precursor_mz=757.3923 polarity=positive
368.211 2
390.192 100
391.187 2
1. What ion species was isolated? [2M+Na]+
2. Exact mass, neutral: 367.2008
3. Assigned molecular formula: C20H25N5O2
4. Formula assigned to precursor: C40H50N10NaO4+
5. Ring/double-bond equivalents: 11
6. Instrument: Bruker timsTOF Pro 2
7. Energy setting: 20 eV
8. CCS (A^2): 260.4
